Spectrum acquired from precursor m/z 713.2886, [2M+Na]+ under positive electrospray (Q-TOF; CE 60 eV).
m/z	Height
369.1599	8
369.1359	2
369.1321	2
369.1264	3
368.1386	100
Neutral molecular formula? C18H20FN3O3
Assign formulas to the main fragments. 368.1386 C18H20FN3NaO3+
